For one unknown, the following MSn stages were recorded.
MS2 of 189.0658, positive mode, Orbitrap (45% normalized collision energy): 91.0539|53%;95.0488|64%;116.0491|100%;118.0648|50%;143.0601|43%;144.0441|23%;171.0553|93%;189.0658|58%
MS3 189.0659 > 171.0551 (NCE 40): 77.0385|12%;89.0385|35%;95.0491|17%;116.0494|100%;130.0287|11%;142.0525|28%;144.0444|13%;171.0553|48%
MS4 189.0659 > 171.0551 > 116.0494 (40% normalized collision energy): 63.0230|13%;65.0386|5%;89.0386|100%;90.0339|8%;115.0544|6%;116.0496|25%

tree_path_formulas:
C10H9N2O2+ -(H2O)-> C10H7N2O+ -(C2HNO)-> C8H6N+
adduct: [M+H]+
formula: C10H8N2O2
class: Azoles
smiles: O=C(O)c1ccnn1-c1ccccc1
